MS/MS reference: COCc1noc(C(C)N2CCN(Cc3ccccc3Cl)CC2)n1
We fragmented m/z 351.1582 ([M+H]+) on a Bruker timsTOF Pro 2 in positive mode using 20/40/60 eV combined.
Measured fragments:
ABUNDANT, 30-100%: 125.016 [C7H6Cl+] 237.117 [C13H18ClN2+]
LESS ABUNDANT, 5-30%: 84.081 [C5H10N+] 180.058 [C10H11ClN+] 351.159 [C17H24ClN4O2+]
LOW ABUNDANCE, 0-5%: 97.077 [C5H9N2+] 112.100 [C6H12N2+]
CCS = 179.7
